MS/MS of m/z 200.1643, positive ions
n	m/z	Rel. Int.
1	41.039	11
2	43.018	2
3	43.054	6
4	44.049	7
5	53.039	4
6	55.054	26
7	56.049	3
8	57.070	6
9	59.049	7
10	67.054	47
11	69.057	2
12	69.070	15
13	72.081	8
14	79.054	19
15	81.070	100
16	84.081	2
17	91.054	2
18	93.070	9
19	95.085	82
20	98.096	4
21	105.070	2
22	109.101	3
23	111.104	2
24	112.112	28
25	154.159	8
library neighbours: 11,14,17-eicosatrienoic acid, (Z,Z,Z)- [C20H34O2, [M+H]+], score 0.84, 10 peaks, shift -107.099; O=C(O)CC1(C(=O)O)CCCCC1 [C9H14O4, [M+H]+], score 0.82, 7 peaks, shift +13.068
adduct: [M+H]+
formula: C11H21NO2
diagnostic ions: 72.081 = valine immonium
smiles: CC1CCC(C(C)C)C(N)(C(=O)O)C1
name: 1-amino-5-methyl-2-(propan-2-yl)cyclohexane-1-carboxylic acid
instrument: Orbitrap ID-X
collision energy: NCE 60
